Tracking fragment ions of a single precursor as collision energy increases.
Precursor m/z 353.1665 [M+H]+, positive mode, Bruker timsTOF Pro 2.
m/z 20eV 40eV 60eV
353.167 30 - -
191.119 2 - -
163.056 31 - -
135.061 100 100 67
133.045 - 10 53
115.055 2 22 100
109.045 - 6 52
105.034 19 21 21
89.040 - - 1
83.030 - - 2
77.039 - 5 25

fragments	163.056 C10H8FO+, 135.061 C9H8F+, 133.045 C9H6F+, 109.045 C7H6F+, 77.039 C6H5+
formula	C21H21FN2O2
smiles	O=C(c1ccccc1)N1CCN(C(=O)C2(c3ccc(F)cc3)CC2)CC1
name	1-benzoyl-4-[1-(4-fluorophenyl)cyclopropanecarbonyl]piperazine
